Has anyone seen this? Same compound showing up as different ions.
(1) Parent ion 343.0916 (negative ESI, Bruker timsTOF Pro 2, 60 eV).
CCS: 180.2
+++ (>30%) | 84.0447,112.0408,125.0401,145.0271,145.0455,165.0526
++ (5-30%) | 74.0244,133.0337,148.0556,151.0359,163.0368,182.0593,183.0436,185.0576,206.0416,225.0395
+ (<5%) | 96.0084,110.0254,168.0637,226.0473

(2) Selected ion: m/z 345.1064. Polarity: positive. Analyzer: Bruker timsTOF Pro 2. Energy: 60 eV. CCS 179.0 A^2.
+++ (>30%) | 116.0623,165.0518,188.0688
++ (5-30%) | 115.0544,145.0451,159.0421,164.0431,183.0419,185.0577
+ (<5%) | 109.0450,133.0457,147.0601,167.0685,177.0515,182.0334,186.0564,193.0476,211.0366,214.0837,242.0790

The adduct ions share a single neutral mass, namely 344.0989 from 343.0916 as [M-H]-; 344.0991 from 345.1064 as [M+H]+.
Formula	C15H15F3N2O4
Fragments	from the [M-H]- precursor, 165.0526 C10H7F2-, 145.0271 C7H4F3-, 112.0408 C5H6NO2-, 84.0447 C4H6NO-, 74.0244 C2H4NO2-
Smiles	CN1C(=O)CC(C(=O)NCC(=O)O)C1c1ccc(C(F)(F)F)cc1
